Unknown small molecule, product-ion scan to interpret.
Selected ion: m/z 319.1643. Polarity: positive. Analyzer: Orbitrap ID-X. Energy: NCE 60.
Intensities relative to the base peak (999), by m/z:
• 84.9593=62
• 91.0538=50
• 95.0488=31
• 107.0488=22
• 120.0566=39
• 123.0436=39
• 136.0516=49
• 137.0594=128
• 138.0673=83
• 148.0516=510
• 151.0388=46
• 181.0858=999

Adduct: [M+H]+
Formula: C17H22N2O4
Smiles: O(CCNCc1cc(OC)c(OC)c(OC)c1)c1ccccn1
